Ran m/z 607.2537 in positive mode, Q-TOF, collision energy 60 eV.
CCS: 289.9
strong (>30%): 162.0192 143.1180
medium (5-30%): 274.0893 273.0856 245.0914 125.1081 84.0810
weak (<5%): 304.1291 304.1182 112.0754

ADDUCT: [2M+H]+
FORMULA: C15H17N3O4
FRAGMENTS: 273.0856 C14H13N2O4+; 245.0914 C13H13N2O3+; 162.0192 C8H4NO3+; 143.1180 C7H15N2O+; 125.1081 C7H13N2+; 112.0754 C6H10NO+; 84.0810 C5H10N+
DIAGNOSTIC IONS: 84.0810 = tetrahydropyridinium (piperidine type)
NAME: N-methyl-1-(2-oxo-2,3-dihydro-1,3-benzoxazole-5-carbonyl)piperidine-3-carboxamide
SMILES: C(=O)(NC)C1CCCN(C(=O)c2ccc3oc(=O)[nH]c3c2)C1
